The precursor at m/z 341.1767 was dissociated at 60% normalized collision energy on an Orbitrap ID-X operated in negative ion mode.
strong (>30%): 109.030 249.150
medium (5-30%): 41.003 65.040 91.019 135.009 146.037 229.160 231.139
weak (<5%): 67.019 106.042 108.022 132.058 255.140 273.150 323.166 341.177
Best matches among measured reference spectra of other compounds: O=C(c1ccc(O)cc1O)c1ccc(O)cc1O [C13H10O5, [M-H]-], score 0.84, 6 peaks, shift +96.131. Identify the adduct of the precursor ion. [M-H]-. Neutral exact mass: 342.1831. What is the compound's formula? C21H26O4. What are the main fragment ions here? 249.150 C15H21O3-; 231.139 C15H19O2-; 109.030 C6H5O2-. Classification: Organic oxygen compounds / Organooxygen compounds. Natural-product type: Polyketides / Aromatic polyketides / Catechols with side chains. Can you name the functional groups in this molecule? ketone; phenol; benzene ring; long alkyl chain. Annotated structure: O=C(CCCCCCCCc1ccc(O)cc1)c1c(O)cccc1O. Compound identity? Malabaricone B. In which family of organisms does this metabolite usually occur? Myristicaceae.
